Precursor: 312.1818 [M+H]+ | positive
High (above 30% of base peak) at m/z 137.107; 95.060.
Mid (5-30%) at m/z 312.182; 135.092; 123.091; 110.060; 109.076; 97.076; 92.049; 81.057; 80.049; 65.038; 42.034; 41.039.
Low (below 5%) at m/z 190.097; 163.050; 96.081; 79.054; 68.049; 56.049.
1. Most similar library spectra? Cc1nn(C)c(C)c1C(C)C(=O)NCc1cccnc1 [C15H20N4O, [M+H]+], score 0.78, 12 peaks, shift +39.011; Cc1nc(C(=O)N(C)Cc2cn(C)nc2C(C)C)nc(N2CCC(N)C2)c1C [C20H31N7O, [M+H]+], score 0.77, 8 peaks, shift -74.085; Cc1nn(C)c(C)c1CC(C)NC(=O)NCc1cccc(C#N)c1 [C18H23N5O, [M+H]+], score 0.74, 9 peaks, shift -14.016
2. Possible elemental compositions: C17H21N5O (-0.3 ppm), C9H23ClFN9 (-1.2 ppm), C12H21F4N5 (+3.9 ppm); 10 CHNOPSFCl formulas within 5 ppm
3. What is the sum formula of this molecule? C17H21N5O
4. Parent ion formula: C17H22N5O+
5. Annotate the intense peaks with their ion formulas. 137.107 C8H13N2+, 135.092 C8H11N2+, 109.076 C6H9N2+, 97.076 C5H9N2+, 95.060 C5H7N2+, 92.049 C6H6N+, 80.049 C5H6N+, 41.039 C3H5+
6. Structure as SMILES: CCCn1nc(C)cc1CN(C)C(=O)c1cn2ccccc2n1
7. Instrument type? Orbitrap ID-X, MSn scans merged into one pseudo-MS2
8. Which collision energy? merged NCE 15/20/30/40/60
